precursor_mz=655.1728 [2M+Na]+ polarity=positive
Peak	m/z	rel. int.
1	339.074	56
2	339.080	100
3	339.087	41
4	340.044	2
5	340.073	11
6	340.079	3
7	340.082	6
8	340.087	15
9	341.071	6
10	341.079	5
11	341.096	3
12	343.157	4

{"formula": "C13H20N2O3S2", "precursor_ion": "C26H40N4NaO6S4+", "instrument": "Bruker timsTOF Pro 2", "collision_energy": "60 eV", "ccs": "246.0"}
